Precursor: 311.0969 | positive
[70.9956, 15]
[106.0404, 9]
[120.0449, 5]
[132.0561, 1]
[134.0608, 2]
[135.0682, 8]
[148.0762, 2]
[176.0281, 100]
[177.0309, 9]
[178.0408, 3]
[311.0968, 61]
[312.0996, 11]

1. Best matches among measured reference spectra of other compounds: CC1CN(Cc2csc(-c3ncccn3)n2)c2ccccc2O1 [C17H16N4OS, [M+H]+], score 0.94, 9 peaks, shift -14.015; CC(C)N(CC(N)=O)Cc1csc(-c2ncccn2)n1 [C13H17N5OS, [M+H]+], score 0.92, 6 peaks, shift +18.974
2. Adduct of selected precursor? [M+H]+
3. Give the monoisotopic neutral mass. 310.0888
4. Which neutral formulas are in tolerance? C10H19ClF4N2S (+0.8 ppm), C16H14N4OS (+2.6 ppm), C11H14F4N4S (+6.8 ppm), C7H17F3N4O4S (-8.5 ppm), C8H13ClF2N8O (+8.8 ppm); 59 CHNOPSFCl formulas within 10 ppm
5. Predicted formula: C16H14N4OS
6. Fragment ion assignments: 176.0281 C8H6N3S+, 120.0449 C7H6NO+
7. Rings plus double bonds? 12
8. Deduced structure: c1cnc(-c2nc(CN3CCOc4ccccc43)cs2)nc1
9. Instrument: Bruker timsTOF Pro 2
10. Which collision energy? stepped 20/40/60 eV
11. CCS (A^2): 167.1
